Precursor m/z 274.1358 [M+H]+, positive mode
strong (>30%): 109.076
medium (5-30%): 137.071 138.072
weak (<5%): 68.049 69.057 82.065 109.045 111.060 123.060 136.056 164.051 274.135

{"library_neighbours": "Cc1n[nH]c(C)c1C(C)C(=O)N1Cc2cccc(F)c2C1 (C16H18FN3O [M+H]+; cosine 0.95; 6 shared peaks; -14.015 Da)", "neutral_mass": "273.1277", "formula": "C15H16FN3O", "fragments": "138.072 C8H9FN+; 137.071 C7H9N2O+; 109.076 C6H9N2+", "smiles": "Cc1n[nH]c(C)c1CC(=O)N1Cc2cccc(F)c2C1", "name": "2-(3,5-dimethyl-1H-pyrazol-4-yl)-1-(4-fluoro-2,3-dihydro-1H-isoindol-2-yl)ethan-1-one", "instrument": "Bruker timsTOF Pro 2", "collision_energy": "40 eV", "ccs": "170.7"}
